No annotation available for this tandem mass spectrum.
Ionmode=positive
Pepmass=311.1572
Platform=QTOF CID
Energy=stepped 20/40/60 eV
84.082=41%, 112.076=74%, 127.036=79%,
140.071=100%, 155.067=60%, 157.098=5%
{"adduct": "[M+H]+", "formula": "C16H20F2N2O2", "smiles": "c1c(C(C)(C)NC(=O)CN2CCCCC2=O)ccc(F)c1F", "name": "N-[2-(3,4-difluorophenyl)propan-2-yl]-2-(2-oxopiperidin-1-yl)acetamide"}
